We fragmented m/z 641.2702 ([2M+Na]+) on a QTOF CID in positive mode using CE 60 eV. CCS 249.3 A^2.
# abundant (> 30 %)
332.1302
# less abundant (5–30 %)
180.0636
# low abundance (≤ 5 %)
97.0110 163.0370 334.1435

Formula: C16H23NO3S
Fragments: 332.1302 C16H23NNaO3S+; 180.0636 C7H11NNaO3+; 163.0370 C7H8NaO3+; 97.0110 C5H5S+
Smiles: CC(C)CC(NC(=O)C1CCC(C(=O)O)C1)c1cccs1
